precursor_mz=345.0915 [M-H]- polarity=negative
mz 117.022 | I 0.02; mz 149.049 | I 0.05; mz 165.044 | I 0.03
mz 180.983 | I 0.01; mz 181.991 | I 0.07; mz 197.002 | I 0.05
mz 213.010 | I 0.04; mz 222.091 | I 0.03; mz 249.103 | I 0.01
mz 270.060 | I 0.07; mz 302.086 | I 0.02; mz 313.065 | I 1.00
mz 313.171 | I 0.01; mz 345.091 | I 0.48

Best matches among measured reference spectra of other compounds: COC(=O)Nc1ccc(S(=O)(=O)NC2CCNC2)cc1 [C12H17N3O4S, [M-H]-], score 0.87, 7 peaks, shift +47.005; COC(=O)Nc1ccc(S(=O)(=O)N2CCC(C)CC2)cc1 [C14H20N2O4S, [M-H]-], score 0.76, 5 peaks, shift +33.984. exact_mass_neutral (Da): 346.0987. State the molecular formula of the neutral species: C17H18N2O4S. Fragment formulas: 313.065 C16H13N2O3S-, 270.060 C15H12NO2S-, 181.991 C7H4NO3S-. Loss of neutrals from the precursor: CH4O (methanol) to 313.065. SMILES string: COC(=O)Nc1ccc(S(=O)(=O)NCC2Cc3ccccc32)cc1. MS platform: Bruker timsTOF Pro 2. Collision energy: 20 eV. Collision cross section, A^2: 184.4.
